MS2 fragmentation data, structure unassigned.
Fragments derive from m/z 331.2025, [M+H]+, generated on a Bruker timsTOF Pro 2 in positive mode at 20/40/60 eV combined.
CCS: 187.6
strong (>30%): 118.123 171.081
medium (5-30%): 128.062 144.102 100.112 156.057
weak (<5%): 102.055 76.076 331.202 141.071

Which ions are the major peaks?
171.081 C12H11O+; 144.102 C7H14NO2+; 128.062 C10H8+; 118.123 C6H16NO+; 100.112 C6H14N+
Q: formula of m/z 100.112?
C6H14N+
Predicted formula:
C19H26N2O3
How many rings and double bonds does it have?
8
Structure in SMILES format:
O=C(NCc1ccc2cc(OC)ccc2c1)N(CC(C)O)C(C)C
